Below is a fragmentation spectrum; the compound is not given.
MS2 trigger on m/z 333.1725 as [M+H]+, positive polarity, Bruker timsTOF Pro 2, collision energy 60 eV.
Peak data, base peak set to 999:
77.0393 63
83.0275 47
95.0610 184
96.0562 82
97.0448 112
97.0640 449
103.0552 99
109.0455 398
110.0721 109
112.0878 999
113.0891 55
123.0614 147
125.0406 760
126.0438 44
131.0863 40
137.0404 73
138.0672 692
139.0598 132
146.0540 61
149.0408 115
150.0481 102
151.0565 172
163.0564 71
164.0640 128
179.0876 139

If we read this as [M+H]+, the neutral should be 333.1725 - 1.0073 = 332.1652 Da.
41 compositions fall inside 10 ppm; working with C17H21FN4O2 (+1.1 ppm; RDBE 9).
Going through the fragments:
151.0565 C9H8FO+, loss of C8H14N4O
125.0406 C7H6FO+, loss of C10H16N4O
112.0878 C5H10N3+, loss of C12H12FNO2
109.0455 C7H6F+, loss of C10H16N4O2; fluorobenzyl
97.0640 C6H9O+, loss of C11H13FN4O
Which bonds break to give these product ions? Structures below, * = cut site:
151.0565 *c1ccc(F)cc1OC(*)(C)C
112.0878 *Nc1cc(C)nn1C
Spectrum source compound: Cc1cc(NC(=O)NC2CC(C)(C)Oc3cc(F)ccc32)n(C)n1, C17H21FN4O2.
